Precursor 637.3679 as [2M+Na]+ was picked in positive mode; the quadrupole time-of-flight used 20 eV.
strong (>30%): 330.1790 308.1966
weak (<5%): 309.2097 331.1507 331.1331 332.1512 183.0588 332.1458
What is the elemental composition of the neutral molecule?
C16H25N3O3
Top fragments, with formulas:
330.1790 C16H25N3NaO3+
Sum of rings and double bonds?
6
